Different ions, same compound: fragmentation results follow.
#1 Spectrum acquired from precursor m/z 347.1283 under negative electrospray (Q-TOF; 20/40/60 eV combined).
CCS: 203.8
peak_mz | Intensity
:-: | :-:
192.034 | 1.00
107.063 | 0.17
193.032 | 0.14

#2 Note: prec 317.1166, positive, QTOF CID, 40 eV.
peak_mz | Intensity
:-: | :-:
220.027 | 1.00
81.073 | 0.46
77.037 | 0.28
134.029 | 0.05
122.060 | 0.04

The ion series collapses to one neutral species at 348.1356 from 347.1283 as [M-H]-; 348.1355 from 317.1166 as [M+H-CH3OH]+.
FORMULA: C17H21ClN4O2
FRAGMENTS: from the [M-H]- precursor, 192.034 C9H7ClN3-
SMILES: COC(C)(CNC(=O)Nc1ccn(-c2ccc(Cl)cc2)n1)C1CC1
